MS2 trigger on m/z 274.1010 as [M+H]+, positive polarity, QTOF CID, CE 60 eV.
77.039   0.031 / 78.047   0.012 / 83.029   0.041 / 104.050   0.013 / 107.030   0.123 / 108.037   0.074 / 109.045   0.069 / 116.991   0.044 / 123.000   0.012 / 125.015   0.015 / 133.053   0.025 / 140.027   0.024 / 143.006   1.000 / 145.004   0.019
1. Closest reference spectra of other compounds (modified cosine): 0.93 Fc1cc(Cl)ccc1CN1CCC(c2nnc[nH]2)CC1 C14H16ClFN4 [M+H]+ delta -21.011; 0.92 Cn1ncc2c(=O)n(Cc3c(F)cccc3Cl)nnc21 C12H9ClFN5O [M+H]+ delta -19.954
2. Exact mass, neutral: 273.0932
3. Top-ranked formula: C13H17ClFNO2
4. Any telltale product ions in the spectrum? 109.045 = fluorobenzyl; 77.039 = phenyl
5. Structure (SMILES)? CC(C)(CCO)NC(=O)Cc1c(F)cccc1Cl
6. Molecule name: 2-(2-chloro-6-fluorophenyl)-N-(4-hydroxy-2-methylbutan-2-yl)acetamide
